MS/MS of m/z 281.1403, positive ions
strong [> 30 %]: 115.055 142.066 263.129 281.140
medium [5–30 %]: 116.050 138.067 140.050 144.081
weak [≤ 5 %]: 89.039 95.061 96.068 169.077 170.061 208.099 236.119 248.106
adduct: [M+H]+
candidate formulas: C16H16N4O (+2.2 ppm), C12H24O5S (-5.1 ppm), C15H20O5 (+7.0 ppm); 19 CHNOPSFCl formulas within 10 ppm
formula: C16H16N4O
precursor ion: C16H17N4O+
smiles: Cc1cc(C(=O)Nc2cnn(C)c2C)nc2ccccc12
name: N-(1,5-dimethyl-1H-pyrazol-4-yl)-4-methylquinoline-2-carboxamide
instrument: Bruker timsTOF Pro 2
collision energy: stepped 20/40/60 eV
ccs: 171.9
